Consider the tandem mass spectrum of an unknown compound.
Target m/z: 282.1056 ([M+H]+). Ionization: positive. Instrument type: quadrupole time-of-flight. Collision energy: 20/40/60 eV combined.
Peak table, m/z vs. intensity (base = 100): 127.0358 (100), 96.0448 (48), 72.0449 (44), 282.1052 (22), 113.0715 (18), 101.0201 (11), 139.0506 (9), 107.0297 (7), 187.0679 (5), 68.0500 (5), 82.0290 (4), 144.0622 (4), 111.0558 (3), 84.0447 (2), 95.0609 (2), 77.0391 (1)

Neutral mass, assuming [M+H]+: 282.1056 - 1.0073 = 281.0983 Da.
Neutral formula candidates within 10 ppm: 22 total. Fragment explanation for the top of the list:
C8H19N5O2S2 +1.1 ppm, 88%
C10H14F3N3O3 -1.4 ppm, 97%
C13H13F2N3O2 +2.6 ppm, 100%
C10H17F2N3O2S -9.4 ppm, 97%
Coverage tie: C13H13F2N3O2 and C10H14F3N3O3. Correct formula C13H13F2N3O2, mass error +2.6 ppm, RDBE 8.
Consistent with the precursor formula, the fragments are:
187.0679 C8H9F2N2O+, loss of C5H5NO
144.0622 C7H8F2N+, loss of C6H6N2O2
139.0506 C6H7N2O2+, loss of C7H7F2N
127.0358 C7H5F2+, loss of C6H9N3O2
113.0715 C5H9N2O+, loss of C8H5F2NO
96.0448 C5H6NO+, loss of C8H8F2N2O
82.0290 C4H4NO+, loss of C9H10F2N2O
72.0449 C3H6NO+, loss of C10H8F2N2O
68.0500 C4H6N+, loss of C9H8F2N2O2
Interpreted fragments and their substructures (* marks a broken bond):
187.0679 *NC(=O)NCc1cc(F)ccc1F
144.0622 *NCc1cc(F)ccc1F
139.0506 *C(=O)NCc1cc(C)no1
127.0358 *Cc1cc(F)ccc1F
What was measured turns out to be c1(C)cc(CNC(=O)NCc2cc(F)ccc2F)on1, i.e. C13H13F2N3O2.
